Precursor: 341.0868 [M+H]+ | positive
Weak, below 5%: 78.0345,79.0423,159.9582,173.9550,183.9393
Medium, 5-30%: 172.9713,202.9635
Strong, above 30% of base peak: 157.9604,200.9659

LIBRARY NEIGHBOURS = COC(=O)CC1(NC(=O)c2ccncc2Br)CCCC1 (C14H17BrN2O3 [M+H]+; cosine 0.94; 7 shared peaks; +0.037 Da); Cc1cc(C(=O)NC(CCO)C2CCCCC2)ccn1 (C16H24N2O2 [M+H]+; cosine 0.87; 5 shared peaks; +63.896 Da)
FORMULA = C15H21BrN2O2
SMILES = CC(CO)(NC(=O)c1ccncc1Br)C1CCCCC1
INSTRUMENT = Bruker timsTOF Pro 2
COLLISION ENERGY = 40 eV
CCS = 177.8
